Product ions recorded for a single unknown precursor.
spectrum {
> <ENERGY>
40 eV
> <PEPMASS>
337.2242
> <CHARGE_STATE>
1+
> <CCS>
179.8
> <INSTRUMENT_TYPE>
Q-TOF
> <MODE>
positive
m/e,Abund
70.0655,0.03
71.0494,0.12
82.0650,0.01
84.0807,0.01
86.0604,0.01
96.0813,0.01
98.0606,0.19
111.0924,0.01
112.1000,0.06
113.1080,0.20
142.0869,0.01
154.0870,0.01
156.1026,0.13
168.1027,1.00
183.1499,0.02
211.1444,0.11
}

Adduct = [M+H]+
Formula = C17H28N4O3
Groups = amide, tertiary amine
Name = 1-[(5-tert-butyl-1,2,4-oxadiazol-3-yl)methyl]-4-[(2R)-oxolane-2-carbonyl]-1,4-diazepane
Smiles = CC(C)(C)c1nc(CN2CCCN(C(=O)C3CCCO3)CC2)no1
